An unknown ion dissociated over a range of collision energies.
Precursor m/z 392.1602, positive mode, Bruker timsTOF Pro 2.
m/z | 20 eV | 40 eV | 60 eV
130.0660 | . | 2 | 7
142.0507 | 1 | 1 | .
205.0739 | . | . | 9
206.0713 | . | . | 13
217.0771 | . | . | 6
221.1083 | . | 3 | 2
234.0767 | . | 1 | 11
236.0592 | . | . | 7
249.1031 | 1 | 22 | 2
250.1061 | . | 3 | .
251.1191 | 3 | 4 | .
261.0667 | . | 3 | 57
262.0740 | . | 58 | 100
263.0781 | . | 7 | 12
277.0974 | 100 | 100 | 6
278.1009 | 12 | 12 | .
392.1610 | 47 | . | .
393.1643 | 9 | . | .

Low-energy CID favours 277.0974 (C17H13N2O2+), whereas high-energy CID favours 262.0740 (C16H10N2O2+).
1. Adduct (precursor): [M+H]+
2. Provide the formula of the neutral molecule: C22H21N3O4
3. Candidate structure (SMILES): c1(-c2ccccc2OC)nn(-c2ccccc2)cc1C(=O)N1CCC(C(=O)O)C1
